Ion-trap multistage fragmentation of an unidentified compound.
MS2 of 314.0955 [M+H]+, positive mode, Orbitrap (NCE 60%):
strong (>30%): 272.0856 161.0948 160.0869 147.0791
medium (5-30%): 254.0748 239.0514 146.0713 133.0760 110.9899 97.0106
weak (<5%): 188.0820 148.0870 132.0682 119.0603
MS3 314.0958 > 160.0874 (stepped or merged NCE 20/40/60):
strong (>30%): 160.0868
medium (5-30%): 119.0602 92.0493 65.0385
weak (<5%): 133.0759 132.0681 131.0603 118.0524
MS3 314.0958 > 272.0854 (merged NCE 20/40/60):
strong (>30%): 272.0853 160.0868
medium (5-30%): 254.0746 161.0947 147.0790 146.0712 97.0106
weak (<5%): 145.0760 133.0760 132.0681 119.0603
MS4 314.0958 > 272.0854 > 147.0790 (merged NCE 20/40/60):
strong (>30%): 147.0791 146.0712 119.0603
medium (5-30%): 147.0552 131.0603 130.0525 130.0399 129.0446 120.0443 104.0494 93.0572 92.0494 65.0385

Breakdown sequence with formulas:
C16H16N3O2S+ -(C7H6O2S)-> C9H10N3+
C16H16N3O2S+ -(C2H2O)-> C14H14N3OS+ -(C6H5OS)-> C8H9N3+
Composition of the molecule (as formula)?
C16H15N3O2S
What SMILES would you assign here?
CC(=O)N=c1n(C)c2ccccc2n1CC(=O)c1cccs1
